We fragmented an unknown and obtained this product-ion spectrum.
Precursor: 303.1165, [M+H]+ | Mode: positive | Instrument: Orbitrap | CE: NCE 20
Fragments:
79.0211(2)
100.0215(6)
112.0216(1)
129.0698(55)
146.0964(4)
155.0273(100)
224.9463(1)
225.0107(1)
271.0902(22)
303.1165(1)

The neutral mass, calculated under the [M+H]+ assumption, is 303.1165 - 1.0073 = 302.1092 Da.
Note: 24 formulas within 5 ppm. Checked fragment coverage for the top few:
C8H20ClFN6OS +0.1 ppm, 47%
C16H18N2O2S +1.1 ppm, 99%
C12H21ClF2O4 -1.4 ppm, 64%
C15H20ClFO3 +2.4 ppm, 52%
C13H19FN2O3S -2.7 ppm, 88%
Fragment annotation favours C16H18N2O2S, with a +1.1 ppm error and RDBE of 9.
Candidate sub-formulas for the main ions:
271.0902 C15H15N2OS+, loss of methanol (CH4O)
155.0273 C6H7N2OS+, loss of C10H12O
146.0964 C10H12N+, loss of C6H7NO2S
129.0698 C10H9+, loss of C6H10N2O2S
100.0215 C4H6NS+, loss of C12H13NO2
Give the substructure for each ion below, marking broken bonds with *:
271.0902 *C1(CNC(=O)Nc2cccs2)Cc2ccccc2C1
155.0273 *CNC(=O)Nc1cccs1
146.0964 *NCC1(*)Cc2ccccc2C1
129.0698 *CC1(*)Cc2ccccc2C1
Final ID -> COC1(CNC(=O)Nc2cccs2)Cc2ccccc2C1 | C16H18N2O2S
